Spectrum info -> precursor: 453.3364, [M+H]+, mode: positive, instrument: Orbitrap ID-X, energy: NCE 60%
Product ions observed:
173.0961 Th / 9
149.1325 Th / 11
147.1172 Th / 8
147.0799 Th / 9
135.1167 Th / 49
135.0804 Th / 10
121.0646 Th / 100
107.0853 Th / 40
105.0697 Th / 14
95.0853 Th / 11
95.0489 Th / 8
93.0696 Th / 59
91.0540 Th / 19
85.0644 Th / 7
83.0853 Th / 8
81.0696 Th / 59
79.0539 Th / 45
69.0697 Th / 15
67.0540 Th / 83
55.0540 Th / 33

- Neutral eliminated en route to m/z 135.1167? C20H30O3
- Neutral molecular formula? C30H44O3
- What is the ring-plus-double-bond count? 9
- Which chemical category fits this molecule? Lipids and lipid-like molecules > Steroids and steroid derivatives > Steroid esters
- Notes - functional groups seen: ester, ketone, long alkyl chain, steroid-type tetracycle
- SMILES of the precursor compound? C=CCCCCCCCCC(=O)OC1CCC2C3CCC4=CC(=O)C=CC4(C)C3CCC12C
- Proposed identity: Boldenone undecylenate
